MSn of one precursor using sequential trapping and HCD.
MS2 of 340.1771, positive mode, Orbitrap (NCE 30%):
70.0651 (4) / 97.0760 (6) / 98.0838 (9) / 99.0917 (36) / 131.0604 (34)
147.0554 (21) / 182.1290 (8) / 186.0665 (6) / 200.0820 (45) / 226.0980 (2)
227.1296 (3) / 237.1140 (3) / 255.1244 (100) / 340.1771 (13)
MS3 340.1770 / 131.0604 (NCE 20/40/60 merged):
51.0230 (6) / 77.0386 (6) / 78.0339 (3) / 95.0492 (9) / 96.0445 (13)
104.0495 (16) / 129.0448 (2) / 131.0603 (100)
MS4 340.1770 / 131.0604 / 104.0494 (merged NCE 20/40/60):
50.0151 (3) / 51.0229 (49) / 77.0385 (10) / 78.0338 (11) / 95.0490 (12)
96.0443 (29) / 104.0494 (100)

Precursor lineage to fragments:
C18H22N5O2+, minus C10H15N3O2 gives C8H7N2+, minus CHN gives C7H6N+
- which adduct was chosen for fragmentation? [M+H]+
- Which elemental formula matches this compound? C18H21N5O2
- Tentative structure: C=CCNC(=O)CN1CCN(C(=O)c2nccc3cccnc23)CC1
